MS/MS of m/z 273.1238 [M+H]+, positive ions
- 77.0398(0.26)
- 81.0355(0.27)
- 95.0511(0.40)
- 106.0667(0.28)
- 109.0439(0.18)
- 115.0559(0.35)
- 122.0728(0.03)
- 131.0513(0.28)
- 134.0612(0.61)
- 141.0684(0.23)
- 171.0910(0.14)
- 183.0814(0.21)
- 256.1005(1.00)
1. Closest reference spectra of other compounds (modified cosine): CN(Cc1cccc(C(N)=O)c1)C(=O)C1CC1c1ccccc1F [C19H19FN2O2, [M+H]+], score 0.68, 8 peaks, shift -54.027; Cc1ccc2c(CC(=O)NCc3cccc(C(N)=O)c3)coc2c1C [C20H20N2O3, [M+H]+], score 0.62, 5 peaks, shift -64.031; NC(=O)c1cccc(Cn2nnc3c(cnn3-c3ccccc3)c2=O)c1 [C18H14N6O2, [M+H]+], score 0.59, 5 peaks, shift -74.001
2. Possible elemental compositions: C15H16N2O3 (+1.6 ppm), C10H19F3N2OS (-1.8 ppm), C11H20F3O2P (+4.5 ppm); 27 CHNOPSFCl formulas within 10 ppm
3. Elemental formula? C15H16N2O3
4. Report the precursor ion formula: C15H17N2O3+
5. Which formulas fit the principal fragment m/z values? 256.1005 C15H14NO3+, 134.0612 C8H8NO+, 95.0511 C6H7O+
6. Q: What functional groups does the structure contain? amide; benzene ring; furan
7. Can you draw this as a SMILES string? NC(=O)c1cccc(CNC(=O)CCc2ccco2)c1
8. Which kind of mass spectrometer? Bruker timsTOF Pro 2
9. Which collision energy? 20/40/60 eV combined
10. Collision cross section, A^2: 177.2
